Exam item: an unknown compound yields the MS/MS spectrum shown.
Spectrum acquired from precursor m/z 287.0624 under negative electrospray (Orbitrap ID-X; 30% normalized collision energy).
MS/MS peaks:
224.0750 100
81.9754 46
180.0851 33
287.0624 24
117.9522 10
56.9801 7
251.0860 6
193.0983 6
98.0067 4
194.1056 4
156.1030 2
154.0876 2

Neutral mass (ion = [M-H]-): 287.0624 + 1.0073 = 288.0697 Da.
Formula: C12H17ClN2O2S, -0.9 ppm, RDBE 5 (one of 26 candidates at 5 ppm).
Formulas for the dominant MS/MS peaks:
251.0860 C12H15N2O2S-, loss of hydrogen chloride (ClH)
224.0750 C11H14NO2S-, loss of CH2ClN
117.9522 C3HClNS-, loss of C9H15NO2
98.0067 C4H4NS-, loss of C8H12ClNO2
81.9754 C3NS-, loss of C9H16ClNO2
Fragments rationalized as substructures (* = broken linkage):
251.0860 *c1cnc(CN2CCC(CC)(C(=O)O)CC2)s1
117.9522 *c1ncc(Cl)s1
98.0067 *Cc1ncc(*)s1
81.9754 *c1cnc(*)s1
The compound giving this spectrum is 1-[(5-chloro-1,3-thiazol-2-yl)methyl]-4-ethylpiperidine-4-carboxylic acid, C12H17ClN2O2S, SMILES CCC1(C(=O)O)CCN(Cc2ncc(Cl)s2)CC1.
